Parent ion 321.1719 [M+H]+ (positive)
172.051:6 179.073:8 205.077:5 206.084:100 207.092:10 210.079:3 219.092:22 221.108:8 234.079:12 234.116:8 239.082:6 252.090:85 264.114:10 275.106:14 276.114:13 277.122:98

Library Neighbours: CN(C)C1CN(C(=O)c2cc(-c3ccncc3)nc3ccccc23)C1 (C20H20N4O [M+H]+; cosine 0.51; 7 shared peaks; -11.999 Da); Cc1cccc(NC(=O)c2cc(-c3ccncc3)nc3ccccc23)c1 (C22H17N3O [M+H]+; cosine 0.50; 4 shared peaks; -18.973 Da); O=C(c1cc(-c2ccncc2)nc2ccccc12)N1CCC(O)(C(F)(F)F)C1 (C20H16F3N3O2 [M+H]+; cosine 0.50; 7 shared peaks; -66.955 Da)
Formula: C19H20N4O
Class: Organoheterocyclic compounds > Benzimidazoles > Phenylbenzimidazoles
Smiles: CN(C)Cc1ccc(-c2nc3cccc4c3n2CCNC4=O)cc1
Instrument: Orbitrap ID-X
Collision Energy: 60% (normalized)
